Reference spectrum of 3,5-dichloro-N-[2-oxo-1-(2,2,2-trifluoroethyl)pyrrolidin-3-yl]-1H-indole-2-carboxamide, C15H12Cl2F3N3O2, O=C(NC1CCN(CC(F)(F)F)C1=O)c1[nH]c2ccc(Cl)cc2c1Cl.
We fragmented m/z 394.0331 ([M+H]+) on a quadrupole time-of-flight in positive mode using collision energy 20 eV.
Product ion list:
{"masses": [181.0588,209.0541,211.9668,376.0221,394.0342],
 "heights": [0.07,1.00,0.94,0.17,0.83],
 "ann": ["","","C9H4Cl2NO+","C15H11Cl2F3N3O+","C15H13Cl2F3N3O2+"]}
CCS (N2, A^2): 184.5
